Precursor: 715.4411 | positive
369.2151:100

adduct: [2M+Na]+
neutral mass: 346.2256
formula: C20H30N2O3
instrument: Bruker timsTOF Pro 2
collision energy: 20 eV
ccs: 278.1
